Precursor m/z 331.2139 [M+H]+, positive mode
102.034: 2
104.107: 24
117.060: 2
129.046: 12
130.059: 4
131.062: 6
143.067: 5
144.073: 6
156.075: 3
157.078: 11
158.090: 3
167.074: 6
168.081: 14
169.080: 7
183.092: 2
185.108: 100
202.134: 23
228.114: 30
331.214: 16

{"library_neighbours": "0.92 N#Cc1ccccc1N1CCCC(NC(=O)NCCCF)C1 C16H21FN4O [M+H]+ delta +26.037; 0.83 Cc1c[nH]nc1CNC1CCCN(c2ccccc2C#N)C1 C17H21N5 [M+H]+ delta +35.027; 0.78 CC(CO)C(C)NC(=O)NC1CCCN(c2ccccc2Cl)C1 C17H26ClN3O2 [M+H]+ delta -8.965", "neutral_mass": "330.2056", "formula": "C18H26N4O2", "smiles": "CC(C)C(CO)NC(=O)NC1CCCN(c2ccccc2C#N)C1", "instrument": "Bruker timsTOF Pro 2", "collision_energy": "stepped 20/40/60 eV", "ccs": "180.1"}
